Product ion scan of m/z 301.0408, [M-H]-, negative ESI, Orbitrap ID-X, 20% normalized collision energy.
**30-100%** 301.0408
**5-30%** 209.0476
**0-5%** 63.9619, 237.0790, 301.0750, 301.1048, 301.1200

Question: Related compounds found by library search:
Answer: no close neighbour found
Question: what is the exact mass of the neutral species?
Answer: 302.0492
Question: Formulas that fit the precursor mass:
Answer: C9H13ClF2N2O5 (-0.1 ppm), C12H18Cl2F2S (+2.1 ppm), C12H15ClN2O3S (-3.7 ppm), C16H6F4N2 (+4.5 ppm); 34 CHNOPSFCl formulas within 5 ppm
Question: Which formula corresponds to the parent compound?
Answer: C12H15ClN2O3S
Question: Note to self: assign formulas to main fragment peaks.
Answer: 237.0790 C12H14ClN2O-, 209.0476 C10H10ClN2O-
Question: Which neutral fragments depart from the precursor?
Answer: O2S (sulfur dioxide) to 237.0790
Question: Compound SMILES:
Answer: CCC(=O)Nc1ccc(Cl)c(N2CCCS2(=O)=O)c1
